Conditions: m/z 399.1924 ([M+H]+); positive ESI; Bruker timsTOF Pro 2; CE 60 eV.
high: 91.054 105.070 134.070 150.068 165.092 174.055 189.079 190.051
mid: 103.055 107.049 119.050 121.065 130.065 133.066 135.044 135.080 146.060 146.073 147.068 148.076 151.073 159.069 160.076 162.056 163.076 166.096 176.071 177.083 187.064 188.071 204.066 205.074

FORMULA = C22H26N2O5
SMILES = COc1cc2c(cc1OC)CN(C(=O)NCCc1ccc3c(c1)OCCO3)CC2
